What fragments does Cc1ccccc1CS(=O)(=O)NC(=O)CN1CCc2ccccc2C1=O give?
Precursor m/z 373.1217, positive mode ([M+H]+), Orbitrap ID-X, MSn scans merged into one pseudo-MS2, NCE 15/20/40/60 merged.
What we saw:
#Mass;I(rel);assignment
65.0385;0.02;
77.0385;0.02;C6H5+
91.0542;0.16;C7H7+
95.0491;0.03;
103.0541;0.07;C8H7+
105.0697;0.24;C8H9+
109.0648;0.02;
115.0542;0.04;C9H7+
117.0573;0.05;C8H7N+
119.0491;0.08;C8H7O+
130.0651;0.18;C9H8N+
131.0491;0.05;C9H7O+
132.0807;0.08;C9H10N+
145.0522;0.10;C9H7NO+
160.0756;1.00;C10H10NO+
188.0705;0.49;C11H10NO2+
